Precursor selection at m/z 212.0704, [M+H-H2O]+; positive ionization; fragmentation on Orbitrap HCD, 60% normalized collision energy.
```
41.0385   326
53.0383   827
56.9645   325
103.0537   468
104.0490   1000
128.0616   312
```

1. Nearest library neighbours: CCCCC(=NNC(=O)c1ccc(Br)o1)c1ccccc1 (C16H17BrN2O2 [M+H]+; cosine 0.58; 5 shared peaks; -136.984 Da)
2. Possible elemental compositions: C13H11NO3 (-0.9 ppm), C5H13ClFN5O2 (-2.1 ppm), C6H11N7OS (-3.9 ppm); 9 CHNOPSFCl formulas within 5 ppm
3. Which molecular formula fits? C13H11NO3
4. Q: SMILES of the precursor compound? O=C(O)c1nc(-c2ccccc2)oc1C1CC1
5. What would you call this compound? 5-CYCLOPROPYL-2-PHENYL-1,3-OXAZOLE-4-CARBOXYLIC ACID
